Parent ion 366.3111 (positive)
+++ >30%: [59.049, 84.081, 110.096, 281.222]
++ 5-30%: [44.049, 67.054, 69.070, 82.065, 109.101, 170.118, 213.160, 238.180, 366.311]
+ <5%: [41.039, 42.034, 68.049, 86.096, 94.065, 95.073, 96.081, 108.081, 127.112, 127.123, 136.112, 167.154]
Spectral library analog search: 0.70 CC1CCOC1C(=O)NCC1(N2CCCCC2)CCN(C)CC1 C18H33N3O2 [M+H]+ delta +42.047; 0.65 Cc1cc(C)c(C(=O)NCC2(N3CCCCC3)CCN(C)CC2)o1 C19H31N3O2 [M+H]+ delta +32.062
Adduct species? [M+H]+
Monoisotopic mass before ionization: 365.3042
Candidate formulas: C21H39N3O2 (-1.1 ppm), C16H40ClN7 (+1.2 ppm), C14H39N9S (-3.0 ppm), C14H36FN9O (+3.1 ppm), C18H40FN3O3 (-4.2 ppm)
Best-fit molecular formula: C21H39N3O2
What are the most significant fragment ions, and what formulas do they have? 281.222 C16H29N2O2+; 110.096 C7H12N+; 84.081 C5H10N+
List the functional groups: amide; tertiary amine; piperidine
Best-matching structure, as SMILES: C1CCCC1OC(CC)C(=O)NCC1(N2CCCCC2)CCN(C)CC1
MS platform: Orbitrap ID-X, MSn scans merged into one pseudo-MS2
Energy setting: merged NCE 20/30/40/60
